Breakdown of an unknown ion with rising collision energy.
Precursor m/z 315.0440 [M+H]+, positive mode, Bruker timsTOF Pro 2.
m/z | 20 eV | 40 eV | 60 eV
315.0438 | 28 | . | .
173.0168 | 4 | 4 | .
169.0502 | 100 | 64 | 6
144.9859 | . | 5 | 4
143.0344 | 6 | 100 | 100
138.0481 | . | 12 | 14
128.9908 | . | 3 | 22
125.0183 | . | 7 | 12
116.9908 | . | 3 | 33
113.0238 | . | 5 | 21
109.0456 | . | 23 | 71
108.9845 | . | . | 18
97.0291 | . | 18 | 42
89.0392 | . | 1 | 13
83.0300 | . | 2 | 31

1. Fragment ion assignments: 143.0344 C6H7O4+; 138.0481 C8H7FO+; 128.9908 C6H3ClF+; 116.9908 C5H3ClF+; 113.0238 C5H5O3+; 109.0456 C7H6F+; 108.9845 C6H2Cl+; 83.0300 C5H4F+
2. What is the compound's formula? C14H12ClFO5
3. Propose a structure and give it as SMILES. c1cc(OCCOc2coc(CO)cc2=O)c(Cl)cc1F
